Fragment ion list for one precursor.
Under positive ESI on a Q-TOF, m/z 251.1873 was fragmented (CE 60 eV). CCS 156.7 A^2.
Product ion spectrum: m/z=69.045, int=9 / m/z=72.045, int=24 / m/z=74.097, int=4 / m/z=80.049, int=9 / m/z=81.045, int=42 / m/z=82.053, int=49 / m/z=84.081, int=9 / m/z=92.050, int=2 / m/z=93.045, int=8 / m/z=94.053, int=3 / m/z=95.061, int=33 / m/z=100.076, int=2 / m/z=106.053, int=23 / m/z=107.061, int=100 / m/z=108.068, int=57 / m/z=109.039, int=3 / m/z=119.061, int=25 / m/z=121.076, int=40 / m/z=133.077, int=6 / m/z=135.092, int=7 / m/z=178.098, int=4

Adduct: [M+H]+
Formula: C13H22N4O
Smiles: CCN(CC)C(=O)N1CCCCC1c1ncc[nH]1
Name: N,N-diethyl-2-(1H-imidazol-2-yl)piperidine-1-carboxamide
